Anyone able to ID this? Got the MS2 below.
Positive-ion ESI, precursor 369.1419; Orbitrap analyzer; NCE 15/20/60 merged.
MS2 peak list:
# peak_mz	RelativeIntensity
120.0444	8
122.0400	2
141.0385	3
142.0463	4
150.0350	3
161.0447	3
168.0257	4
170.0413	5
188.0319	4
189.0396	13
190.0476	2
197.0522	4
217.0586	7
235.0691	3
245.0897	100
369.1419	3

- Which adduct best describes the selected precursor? [M+H]+
- Ion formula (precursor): C18H20F3N2O3+
- Empirical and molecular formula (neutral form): C18H19F3N2O3
- Identify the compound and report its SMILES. COc1ccc(OCCCn2nc(C3CC3)cc(C(F)(F)F)c2=O)cc1
